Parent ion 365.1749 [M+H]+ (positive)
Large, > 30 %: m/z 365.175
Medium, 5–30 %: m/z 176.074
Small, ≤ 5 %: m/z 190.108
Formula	C16H24N6O2S
Fragments	190.108 C9H12N5+; 176.074 C7H14NO2S+
Smiles	Cc1cc(C)n(-c2ccnc(NC3CCN(S(C)(=O)=O)CC3C)n2)n1
Instrument	Orbitrap ID-X
Collision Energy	NCE 20
